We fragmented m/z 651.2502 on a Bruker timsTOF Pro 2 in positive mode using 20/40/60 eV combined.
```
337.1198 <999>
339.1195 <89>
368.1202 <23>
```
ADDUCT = [2M+Na]+
FORMULA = C14H22N2O4S
